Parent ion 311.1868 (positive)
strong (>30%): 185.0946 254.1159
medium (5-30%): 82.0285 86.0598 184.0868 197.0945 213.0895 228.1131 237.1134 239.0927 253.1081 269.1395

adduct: [M+H]+
formula: C18H22N4O
fragments: 254.1159 C14H14N4O+, 253.1081 C14H13N4O+, 185.0946 C11H11N3+
groups: methoxy, benzene ring, pyrazole, pyrimidine
smiles: COc1ccccc1-c1c(C)nn2c(NC(C)C)cc(C)nc12
instrument: Orbitrap ID-X
collision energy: 60% (normalized)
